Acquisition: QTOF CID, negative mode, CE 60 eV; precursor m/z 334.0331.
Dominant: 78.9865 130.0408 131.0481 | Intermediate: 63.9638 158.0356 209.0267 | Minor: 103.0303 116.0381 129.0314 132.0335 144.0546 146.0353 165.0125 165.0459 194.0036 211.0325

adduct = [M-H]-
formula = C14H13N3O3S2
smiles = Cc1cscc1-c1nc(-c2ccc(NS(C)(=O)=O)cc2)no1
